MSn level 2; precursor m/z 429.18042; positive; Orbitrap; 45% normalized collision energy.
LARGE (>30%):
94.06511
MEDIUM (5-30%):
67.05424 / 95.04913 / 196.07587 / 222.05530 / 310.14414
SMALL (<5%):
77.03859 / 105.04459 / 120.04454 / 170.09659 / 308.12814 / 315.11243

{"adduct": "[M+H]+", "formula": "C26H24N2O4", "class": "Organic oxygen compounds > Organooxygen compounds > Carbonyl compounds", "smiles": "c1(-c2ccc(C(=O)C3CCCC3C(=O)O)cc2)ccc(NC(=O)Nc2ccccc2)cc1"}
